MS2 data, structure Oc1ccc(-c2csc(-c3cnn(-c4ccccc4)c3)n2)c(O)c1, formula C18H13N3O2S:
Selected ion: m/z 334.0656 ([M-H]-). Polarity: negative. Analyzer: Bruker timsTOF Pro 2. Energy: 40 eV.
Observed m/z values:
{165.002, 100}
{141.046, 40} "C9H5N2-"
{163.994, 37}
{137.007, 21}
{168.057, 20}
{307.055, 18}
{230.016, 11}
{273.067, 8}
CCS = 186.0
